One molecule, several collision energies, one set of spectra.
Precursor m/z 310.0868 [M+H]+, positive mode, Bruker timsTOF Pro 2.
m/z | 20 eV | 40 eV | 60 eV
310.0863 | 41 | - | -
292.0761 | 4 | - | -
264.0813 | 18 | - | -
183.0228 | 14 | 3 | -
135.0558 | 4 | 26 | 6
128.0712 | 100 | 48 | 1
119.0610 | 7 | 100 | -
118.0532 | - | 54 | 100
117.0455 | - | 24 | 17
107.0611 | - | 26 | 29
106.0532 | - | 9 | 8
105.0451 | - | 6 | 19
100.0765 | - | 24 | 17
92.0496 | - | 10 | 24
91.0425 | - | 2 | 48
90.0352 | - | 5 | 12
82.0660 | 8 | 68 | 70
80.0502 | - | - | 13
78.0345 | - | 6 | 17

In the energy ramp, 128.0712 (C6H10NO2+) starts as the base peak and 118.0532 (C7H6N2+) ends as it.
Q: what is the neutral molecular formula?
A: C13H15N3O4S
Q: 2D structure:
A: Cc1ncc(S(=O)(=O)N2CC(C)C(C(=O)O)C2)cc1C#N
Q: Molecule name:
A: rac-(3R,4R)-1-[(5-cyano-6-methylpyridin-3-yl)sulfonyl]-4-methylpyrrolidine-3-carboxylic acid
